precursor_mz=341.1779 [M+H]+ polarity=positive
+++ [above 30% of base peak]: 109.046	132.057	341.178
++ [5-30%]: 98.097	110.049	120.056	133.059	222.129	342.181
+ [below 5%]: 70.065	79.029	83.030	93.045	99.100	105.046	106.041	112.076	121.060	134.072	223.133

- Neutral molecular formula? C19H21FN4O
- Top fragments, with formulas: 222.129 C13H17FNO+; 109.046 C7H6F+; 98.097 C6H12N+
- Diagnostic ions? 109.046 = fluorobenzyl
- Deduced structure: C1CC(OCc2ccc(F)cc2)CCN1Cc1cnc2cnccn12
- Instrument: Bruker timsTOF Pro 2
- Which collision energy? stepped 20/40/60 eV
- Collision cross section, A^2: 189.4
